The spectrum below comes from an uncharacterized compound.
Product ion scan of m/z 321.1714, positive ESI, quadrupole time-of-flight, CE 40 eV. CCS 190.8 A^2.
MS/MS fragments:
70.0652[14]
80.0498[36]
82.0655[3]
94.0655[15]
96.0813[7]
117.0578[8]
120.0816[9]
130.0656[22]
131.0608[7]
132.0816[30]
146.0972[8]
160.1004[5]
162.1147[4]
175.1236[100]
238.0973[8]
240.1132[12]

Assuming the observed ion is [M+H]+, M is 321.1714 - 1.0073 = 320.1641 Da.
31 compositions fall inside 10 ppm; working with C19H20N4O (+1.3 ppm; RDBE 12).
Taking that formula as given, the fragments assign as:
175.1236 C11H15N2+, loss of C8H6N2O
132.0816 C9H10N+, loss of C10H11N3O
130.0656 C9H8N+, loss of C10H13N3O
94.0655 C6H8N+, loss of C13H13N3O
80.0498 C5H6N+, loss of C14H15N3O
Answer: C19H20N4O, c1(C2CCN(CC(=O)Nc3ccc(C#N)cc3)CC2)ccncc1
